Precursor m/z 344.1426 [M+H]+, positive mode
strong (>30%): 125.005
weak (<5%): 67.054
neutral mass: 343.1354
formula: C18H21N3O2S
smiles: Cc1csc(C(=O)N2CCC(COc3ccc(C4CC4)nn3)C2)c1
instrument: Orbitrap ID-X
collision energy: NCE 60
